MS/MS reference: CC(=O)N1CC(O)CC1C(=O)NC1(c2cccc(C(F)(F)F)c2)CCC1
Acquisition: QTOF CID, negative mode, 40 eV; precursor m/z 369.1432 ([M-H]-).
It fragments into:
strong (>30%): 299.101
medium (5-30%): 341.113 281.091 214.049 186.054 145.027 128.072
weak (<5%): 327.132 213.041
Ion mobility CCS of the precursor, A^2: 181.7
